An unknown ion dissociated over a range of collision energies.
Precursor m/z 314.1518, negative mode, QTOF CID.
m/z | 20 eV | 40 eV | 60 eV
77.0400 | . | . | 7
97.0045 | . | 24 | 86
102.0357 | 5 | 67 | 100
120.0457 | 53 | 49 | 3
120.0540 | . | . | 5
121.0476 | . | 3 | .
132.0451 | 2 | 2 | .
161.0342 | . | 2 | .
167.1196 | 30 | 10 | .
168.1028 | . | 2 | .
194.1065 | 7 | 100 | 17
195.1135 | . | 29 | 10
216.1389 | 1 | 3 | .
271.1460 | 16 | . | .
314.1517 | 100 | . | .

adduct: [M-H]-
fragments: 97.0045 C3HN2O2-
formula: C17H21N3O3
smiles: O=C(COc1nnc(-c2ccccc2)o1)NC1CCCCCC1
